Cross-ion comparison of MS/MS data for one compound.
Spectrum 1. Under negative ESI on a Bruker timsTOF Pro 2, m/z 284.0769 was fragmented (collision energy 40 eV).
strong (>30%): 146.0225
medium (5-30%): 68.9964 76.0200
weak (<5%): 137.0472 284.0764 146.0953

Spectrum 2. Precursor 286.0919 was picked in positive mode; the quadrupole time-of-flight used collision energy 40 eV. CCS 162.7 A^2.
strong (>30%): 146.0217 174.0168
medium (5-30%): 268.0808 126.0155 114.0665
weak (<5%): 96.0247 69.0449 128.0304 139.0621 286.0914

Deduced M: 285.0842 from 284.0769 as [M-H]-, 285.0846 from 286.0919 as [M+H]+.
1. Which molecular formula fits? C11H10F3N5O
2. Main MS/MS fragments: from the [M-H]- precursor, 146.0225 C6H3F3N-, 68.9964 CF3-
3. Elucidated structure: Cc1nc(NC(=O)c2ccc(C(F)(F)F)nc2)n(C)n1
